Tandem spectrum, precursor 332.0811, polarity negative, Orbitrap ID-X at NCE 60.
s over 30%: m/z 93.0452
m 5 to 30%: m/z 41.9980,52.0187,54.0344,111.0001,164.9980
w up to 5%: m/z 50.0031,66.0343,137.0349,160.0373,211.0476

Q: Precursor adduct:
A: [M-H]-
Q: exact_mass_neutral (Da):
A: 333.0880
Q: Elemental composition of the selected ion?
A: C16H15ClN3O3-
Q: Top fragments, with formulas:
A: 164.9980 C8H4ClNO-, 93.0452 C5H5N2-, 54.0344 C3H4N-, 52.0187 C3H2N-, 41.9980 CNO-
Q: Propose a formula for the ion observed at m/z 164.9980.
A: C8H4ClNO-
Q: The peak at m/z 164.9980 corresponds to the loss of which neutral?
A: C8H11N2O2
Q: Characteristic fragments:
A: 41.9980 = cyanate
Q: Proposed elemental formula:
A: C16H16ClN3O3
Q: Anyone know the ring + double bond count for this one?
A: 10
Q: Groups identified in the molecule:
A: carboxylic acid, amide, benzene ring, pyrimidine, aryl chloride
Q: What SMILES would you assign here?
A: CCC(NC(=O)c1ccnc(C)n1)(C(=O)O)c1ccc(Cl)cc1
